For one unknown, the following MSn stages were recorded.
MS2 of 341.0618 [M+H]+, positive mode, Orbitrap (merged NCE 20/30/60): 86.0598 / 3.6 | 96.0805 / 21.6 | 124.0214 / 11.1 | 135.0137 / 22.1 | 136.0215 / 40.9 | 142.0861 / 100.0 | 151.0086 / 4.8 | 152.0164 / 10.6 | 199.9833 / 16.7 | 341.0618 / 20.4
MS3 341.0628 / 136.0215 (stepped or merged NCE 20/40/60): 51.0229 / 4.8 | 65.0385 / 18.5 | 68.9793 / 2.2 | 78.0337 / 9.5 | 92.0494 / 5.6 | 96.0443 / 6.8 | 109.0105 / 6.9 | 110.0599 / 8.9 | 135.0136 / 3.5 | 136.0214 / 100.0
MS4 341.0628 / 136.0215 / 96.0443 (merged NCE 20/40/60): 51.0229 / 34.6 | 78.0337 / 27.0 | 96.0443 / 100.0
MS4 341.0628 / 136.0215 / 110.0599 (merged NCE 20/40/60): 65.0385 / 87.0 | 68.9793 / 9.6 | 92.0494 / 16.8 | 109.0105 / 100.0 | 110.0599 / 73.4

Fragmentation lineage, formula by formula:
C14H17N2O4S2+, minus C7H11NO4S gives C7H6NS+
1. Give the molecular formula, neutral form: C14H16N2O4S2
2. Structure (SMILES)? CCC1C(C(=O)O)CCN1S(=O)(=O)c1cnc2ccsc2c1
